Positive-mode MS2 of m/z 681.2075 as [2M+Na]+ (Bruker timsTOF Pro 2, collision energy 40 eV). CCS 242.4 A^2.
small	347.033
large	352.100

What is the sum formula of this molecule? C15H20FNO4S.
